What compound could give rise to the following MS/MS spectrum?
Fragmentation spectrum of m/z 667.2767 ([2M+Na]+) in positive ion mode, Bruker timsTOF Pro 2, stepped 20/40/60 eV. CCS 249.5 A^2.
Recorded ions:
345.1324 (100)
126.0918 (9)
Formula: C18H18N4O2
Groups: lactam; benzene ring; pyridine
Smiles: CCC(c1nc(-c2nccc3ccccc23)no1)N1CCCC1=O
